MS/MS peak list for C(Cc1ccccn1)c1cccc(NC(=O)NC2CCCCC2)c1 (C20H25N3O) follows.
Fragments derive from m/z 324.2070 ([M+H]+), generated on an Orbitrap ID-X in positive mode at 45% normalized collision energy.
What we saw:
* 55.0540 (3) [C4H7+]
* 83.0852 (8) [C6H11+]
* 93.0572 (8) [C6H7N+]
* 100.1118 (11) [C6H14N+]
* 105.0694 (21) [C8H9+]
* 106.0649 (6) [C7H8N+]
* 181.0647 (2)
* 199.1229 (22) [C13H15N2+]
* 225.1022 (100) [C14H13N2O+]
* 242.1288 (14) [C14H16N3O+]
* 324.2068 (5) [C20H26N3O+]
